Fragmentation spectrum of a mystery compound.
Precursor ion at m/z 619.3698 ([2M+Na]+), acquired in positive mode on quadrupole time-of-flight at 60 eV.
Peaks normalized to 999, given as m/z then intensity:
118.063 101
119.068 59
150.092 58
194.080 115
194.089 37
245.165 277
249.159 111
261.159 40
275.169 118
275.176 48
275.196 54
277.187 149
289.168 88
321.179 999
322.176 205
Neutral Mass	298.1893
Precursor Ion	C30H52N4NaO8+
Fragments	321.179 C15H26N2NaO4+, 261.159 C15H21N2O2+, 249.159 C14H21N2O2+, 194.080 C10H12NO3+, 150.092 C9H12NO+, 118.063 C6H9NNa+
Formula	C15H26N2O4
Rdbe	4
Groups	carboxylic acid; amide; methoxy; tertiary amine; pyrrolidine
Smiles	COCC1(C(=O)O)CCCN1CC(=O)N1CCCCCC1
Name	1-[2-(azepan-1-yl)-2-oxoethyl]-2-(methoxymethyl)pyrrolidine-2-carboxylic acid
